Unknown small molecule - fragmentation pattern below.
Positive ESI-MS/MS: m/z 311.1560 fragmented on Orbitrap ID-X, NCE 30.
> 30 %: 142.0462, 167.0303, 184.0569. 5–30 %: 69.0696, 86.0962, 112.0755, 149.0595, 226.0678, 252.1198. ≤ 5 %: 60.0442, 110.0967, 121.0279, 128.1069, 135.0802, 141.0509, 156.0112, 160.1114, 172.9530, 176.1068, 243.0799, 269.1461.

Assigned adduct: [M+H]+. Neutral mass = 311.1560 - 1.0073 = 310.1487 Da.
15 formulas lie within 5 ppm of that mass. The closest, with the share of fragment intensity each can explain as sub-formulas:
C11H21ClF2N6 +1.0 ppm, 60%
C16H20F2N2O2 -1.8 ppm, 98%
C11H26N4O2S2 -3.2 ppm, 92%
The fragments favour C16H20F2N2O2 (-1.8 ppm; RDBE 7).
Peak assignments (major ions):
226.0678 C11H10F2NO2+, loss of C5H11N
184.0569 C9H8F2NO+, loss of C7H13NO
167.0303 C9H5F2O+, loss of C7H16N2O
142.0462 C7H6F2N+, loss of C9H15NO2
112.0755 C6H10NO+, loss of C10H11F2NO
86.0962 C5H12N+, loss of C11H9F2NO2
69.0696 C5H9+, loss of C11H12F2N2O2
Correct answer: CC(=O)NC(CC(=O)NC1CCCC1)c1c(F)cccc1F with formula C16H20F2N2O2
